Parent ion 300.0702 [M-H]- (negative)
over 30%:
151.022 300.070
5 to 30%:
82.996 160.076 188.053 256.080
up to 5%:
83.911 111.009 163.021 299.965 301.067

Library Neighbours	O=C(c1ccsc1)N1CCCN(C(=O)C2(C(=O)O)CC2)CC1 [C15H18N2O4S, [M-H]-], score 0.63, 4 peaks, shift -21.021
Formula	C16H15NO3S
Fragments	256.080 C15H14NOS-; 188.053 C11H10NS-; 163.021 C9H7OS-; 160.076 C10H10NO-; 151.022 C8H7OS-; 111.009 C5H3O3-; 82.996 C4H3S-
Neutral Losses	CO2 (carbon dioxide) to 256.080
Smiles	O=C(O)C1CC1C(=O)N(Cc1ccsc1)c1ccccc1
Instrument	Bruker timsTOF Pro 2
Collision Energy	20 eV
Ccs	179.7
